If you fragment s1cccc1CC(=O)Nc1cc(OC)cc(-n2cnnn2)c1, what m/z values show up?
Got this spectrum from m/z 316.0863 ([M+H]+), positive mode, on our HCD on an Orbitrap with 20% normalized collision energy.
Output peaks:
# Intense [> 30 %]
97.0103 [C5H5S+],164.0818
# Moderate [5–30 %]
99.0259 [C5H7S+],162.0661,165.0656,190.0612,218.0385,288.0821,316.0868 [C14H14N5O2S+]
# Faint [≤ 5 %]
110.0712,122.0709,125.0052 [C6H5OS+],149.0586,167.0929
